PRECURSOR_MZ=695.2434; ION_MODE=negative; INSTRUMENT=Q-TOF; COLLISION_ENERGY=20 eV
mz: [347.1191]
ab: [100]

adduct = [2M-H]-
formula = C16H20N4O3S
